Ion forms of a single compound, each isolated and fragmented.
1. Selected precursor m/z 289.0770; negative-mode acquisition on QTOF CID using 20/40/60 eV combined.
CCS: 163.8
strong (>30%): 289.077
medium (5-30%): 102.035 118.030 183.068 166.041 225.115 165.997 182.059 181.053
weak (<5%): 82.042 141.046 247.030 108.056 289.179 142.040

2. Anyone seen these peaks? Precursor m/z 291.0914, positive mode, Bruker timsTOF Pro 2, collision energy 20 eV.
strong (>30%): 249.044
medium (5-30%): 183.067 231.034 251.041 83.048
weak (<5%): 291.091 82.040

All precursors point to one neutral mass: 290.0843 from 289.0770 as [M-H]-; 290.0841 from 291.0914 as [M+H]+.
Question: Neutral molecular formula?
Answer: C13H14N4O2S
Question: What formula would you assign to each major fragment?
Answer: from the [M+H]+ precursor, 249.044 C10H9N4O2S+, 231.034 C10H7N4OS+
Question: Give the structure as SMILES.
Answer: CC(C)n1nccc1NS(=O)(=O)c1ccc(C#N)cc1
